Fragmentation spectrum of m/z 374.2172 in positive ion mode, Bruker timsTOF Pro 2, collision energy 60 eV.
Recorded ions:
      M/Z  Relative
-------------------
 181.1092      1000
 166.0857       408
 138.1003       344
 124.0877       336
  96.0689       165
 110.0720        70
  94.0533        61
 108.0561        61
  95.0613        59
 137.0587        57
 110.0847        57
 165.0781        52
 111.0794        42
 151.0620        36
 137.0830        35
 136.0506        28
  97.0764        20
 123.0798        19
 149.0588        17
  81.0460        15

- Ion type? [M+H]+
- Exact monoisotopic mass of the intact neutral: 373.2089
- Molecular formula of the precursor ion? C17H27F3N5O+
- What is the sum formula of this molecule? C17H26F3N5O
- Which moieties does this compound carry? urea; piperidine; imidazole; trifluoromethyl
- Enter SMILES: CN(C)c1ncc(CNC(=O)N2CCC(C(F)(F)F)C3(CCC3)C2)n1C
